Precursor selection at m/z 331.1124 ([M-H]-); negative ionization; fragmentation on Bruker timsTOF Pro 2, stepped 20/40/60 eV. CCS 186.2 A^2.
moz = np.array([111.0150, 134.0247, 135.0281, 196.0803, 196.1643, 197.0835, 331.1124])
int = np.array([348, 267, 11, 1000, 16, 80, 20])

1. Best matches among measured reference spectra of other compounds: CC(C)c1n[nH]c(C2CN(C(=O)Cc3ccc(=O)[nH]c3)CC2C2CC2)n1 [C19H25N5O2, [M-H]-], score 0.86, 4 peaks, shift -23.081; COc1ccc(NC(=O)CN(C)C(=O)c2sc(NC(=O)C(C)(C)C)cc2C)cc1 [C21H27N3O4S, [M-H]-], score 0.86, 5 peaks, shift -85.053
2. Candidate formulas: C17H20N2O3S (+0.6 ppm), C10H20N8OS2 (-1.4 ppm), C13H23ClF2O5 (-1.6 ppm), C14H19ClF2N4O (-5.6 ppm), C13H16N8OS (+8.7 ppm); 72 CHNOPSFCl formulas within 10 ppm
3. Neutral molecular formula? C17H20N2O3S
4. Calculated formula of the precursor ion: C17H19N2O3S-
5. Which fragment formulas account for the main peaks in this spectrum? 196.0803 C10H14NOS-; 134.0247 C7H4NO2-; 111.0150 C5H5NS-
6. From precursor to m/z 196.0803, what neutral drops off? C7H5NO2
7. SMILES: Cc1cc(NC(=O)C(C)(C)C)sc1C(=O)Nc1ccccc1O
